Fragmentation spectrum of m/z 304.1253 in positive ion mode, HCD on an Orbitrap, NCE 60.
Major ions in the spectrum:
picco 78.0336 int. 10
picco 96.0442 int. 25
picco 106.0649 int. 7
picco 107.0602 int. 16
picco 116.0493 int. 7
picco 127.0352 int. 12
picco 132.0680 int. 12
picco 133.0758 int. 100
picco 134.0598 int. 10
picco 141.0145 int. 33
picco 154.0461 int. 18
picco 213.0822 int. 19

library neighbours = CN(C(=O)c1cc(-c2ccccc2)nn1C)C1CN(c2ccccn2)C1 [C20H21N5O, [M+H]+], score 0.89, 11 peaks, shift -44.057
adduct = [M+H]+
candidate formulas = C16H15F2N3O (-1.0 ppm), C8H19F2N5O3S (+1.2 ppm), C18H19ClFN (-3.2 ppm), C9H21NO10 (+4.9 ppm); 20 CHNOPSFCl formulas within 5 ppm
formula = C16H15F2N3O
precursor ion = C16H16F2N3O+
smiles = CN(C(=O)c1c(F)cccc1F)C1CN(c2ccccn2)C1
